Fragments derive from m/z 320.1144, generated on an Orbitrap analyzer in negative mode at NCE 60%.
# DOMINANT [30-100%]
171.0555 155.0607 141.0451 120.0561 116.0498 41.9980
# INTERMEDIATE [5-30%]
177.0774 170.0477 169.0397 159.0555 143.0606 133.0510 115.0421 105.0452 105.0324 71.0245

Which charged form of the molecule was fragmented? [M-H]-. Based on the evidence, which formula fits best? C17H15N5O2. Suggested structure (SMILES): Cn1cccc1-c1noc(CNC(=O)c2ccc3[nH]ccc3c2)n1.
